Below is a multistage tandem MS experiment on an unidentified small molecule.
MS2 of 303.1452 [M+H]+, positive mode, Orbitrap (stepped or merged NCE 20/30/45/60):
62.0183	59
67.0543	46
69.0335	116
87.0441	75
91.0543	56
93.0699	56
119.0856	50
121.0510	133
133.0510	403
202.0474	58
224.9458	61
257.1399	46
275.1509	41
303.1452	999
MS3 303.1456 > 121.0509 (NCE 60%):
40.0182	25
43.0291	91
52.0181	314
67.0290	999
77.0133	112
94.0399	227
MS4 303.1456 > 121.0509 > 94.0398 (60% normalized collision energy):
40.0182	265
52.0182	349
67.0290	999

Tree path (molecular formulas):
C15H19N4O3+ -(C10H14O3)-> C5H5N4+ -(CHN)-> C4H4N3+
- MolecularFormula: C15H18N4O3
- Putative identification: (2R,5S)-5-[1-(5-cyanopyrimidin-4-yl)piperidin-4-yl]oxolane-2-carboxylic acid
- Identify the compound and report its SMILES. N#Cc1cncnc1N1CCC(C2CCC(C(=O)O)O2)CC1
